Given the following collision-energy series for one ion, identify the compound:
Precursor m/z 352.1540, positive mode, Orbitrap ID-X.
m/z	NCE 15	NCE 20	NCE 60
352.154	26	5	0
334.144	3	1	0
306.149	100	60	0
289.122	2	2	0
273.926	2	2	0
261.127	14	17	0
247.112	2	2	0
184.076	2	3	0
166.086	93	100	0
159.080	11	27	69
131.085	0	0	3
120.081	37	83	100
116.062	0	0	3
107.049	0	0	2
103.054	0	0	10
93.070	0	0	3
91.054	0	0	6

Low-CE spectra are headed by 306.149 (C20H20NO2+); high-CE spectra are headed by 120.081 (C8H10N+).
adduct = [M+H]+
fragments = 306.149 C20H20NO2+, 166.086 C9H12NO2+, 159.080 C11H11O+, 120.081 C8H10N+
formula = C21H21NO4
smiles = Cc1cc2occ(CC(=O)NC(Cc3ccccc3)C(=O)O)c2cc1C
